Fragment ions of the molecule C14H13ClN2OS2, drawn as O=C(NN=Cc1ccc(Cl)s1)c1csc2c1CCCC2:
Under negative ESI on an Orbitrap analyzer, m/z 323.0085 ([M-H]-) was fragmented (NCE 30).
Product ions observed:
81.975, 4
116.957, 4 = C4H2ClS-
121.994, 2 = C5H2N2S-
202.999, 2
227.065, 5
230.994, 31
231.031, 2
259.000, 18 = C12H7N2OS2-
287.032, 100 = C14H11N2OS2-
323.009, 10 = C14H12ClN2OS2-
